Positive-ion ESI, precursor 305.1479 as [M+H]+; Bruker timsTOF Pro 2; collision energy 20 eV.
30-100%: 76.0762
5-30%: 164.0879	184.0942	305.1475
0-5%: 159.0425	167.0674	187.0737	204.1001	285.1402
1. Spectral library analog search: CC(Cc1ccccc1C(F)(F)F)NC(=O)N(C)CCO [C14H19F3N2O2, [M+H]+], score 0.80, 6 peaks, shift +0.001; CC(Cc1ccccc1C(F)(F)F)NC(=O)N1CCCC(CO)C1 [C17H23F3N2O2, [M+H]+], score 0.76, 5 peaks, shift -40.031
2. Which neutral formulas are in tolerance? C17H21FN2S (-1.1 ppm), C14H19F3N2O2 (+2.5 ppm), C8H21FN4O7 (+3.9 ppm), C9H20ClF3N6 (+5.3 ppm), C11H23F3N2O2S (-8.6 ppm); 30 CHNOPSFCl formulas within 10 ppm
3. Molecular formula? C14H19F3N2O2
4. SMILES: C(O)C(C)NC(=O)NC(C)Cc1ccccc1C(F)(F)F
